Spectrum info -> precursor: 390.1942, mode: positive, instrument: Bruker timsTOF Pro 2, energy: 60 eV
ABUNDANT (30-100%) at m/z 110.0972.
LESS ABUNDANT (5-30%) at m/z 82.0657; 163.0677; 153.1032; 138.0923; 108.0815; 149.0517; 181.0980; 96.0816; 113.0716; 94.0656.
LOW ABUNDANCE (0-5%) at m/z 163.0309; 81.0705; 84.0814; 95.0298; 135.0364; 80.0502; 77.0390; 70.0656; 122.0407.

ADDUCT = [M+H]+
CANDIDATE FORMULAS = C19H24FN5O3 (+1.6 ppm), C16H28FN5O3S (-7.1 ppm), C14H31NO11 (-7.2 ppm), C13H29ClFN5O5 (+7.2 ppm); 75 CHNOPSFCl formulas within 10 ppm
FORMULA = C19H24FN5O3
PRECURSOR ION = C19H25FN5O3+
FRAGMENTS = 163.0677 C9H8FN2+; 110.0972 C7H12N+; 82.0657 C5H8N+
DIAGNOSTIC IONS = 84.0814 = tetrahydropyridinium (piperidine type)
SMILES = CCNC(=O)NC(=O)C(C)N1CCCC(c2nc(-c3ccc(F)cc3)no2)C1
